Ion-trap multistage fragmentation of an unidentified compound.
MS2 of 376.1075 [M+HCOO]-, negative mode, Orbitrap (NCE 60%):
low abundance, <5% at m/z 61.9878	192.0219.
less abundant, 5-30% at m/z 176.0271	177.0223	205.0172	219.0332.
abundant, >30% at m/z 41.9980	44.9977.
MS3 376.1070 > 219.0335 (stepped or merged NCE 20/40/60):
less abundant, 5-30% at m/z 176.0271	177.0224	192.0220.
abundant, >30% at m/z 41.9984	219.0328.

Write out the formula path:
C18H19ClN3O4- -(C7H11NO3)-> C11H8ClN2O-
Formula	C17H18ClN3O2
Smiles	O=C(Cn1cnc(-c2ccc(Cl)cc2)cc1=O)NC1CCCC1
